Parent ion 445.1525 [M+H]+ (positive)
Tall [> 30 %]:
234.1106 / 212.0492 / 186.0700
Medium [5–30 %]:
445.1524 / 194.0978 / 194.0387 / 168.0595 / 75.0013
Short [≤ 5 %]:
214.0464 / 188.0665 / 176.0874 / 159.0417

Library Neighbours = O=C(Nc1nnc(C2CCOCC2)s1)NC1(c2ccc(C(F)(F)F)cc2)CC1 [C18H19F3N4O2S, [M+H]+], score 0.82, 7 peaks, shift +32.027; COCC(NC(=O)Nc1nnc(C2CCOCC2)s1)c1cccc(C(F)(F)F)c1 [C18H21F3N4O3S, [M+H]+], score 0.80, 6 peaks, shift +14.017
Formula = C19H23F3N4O3S
Fragments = 234.1106 C11H15F3NO+, 194.0978 C11H13FNO+, 186.0700 C7H12N3OS+
Smiles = O=C(NCC(CO)Cc1ccccc1C(F)(F)F)Nc1nnc(C2CCOCC2)s1
Instrument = Bruker timsTOF Pro 2
Collision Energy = 20/40/60 eV combined
Ccs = 205.3
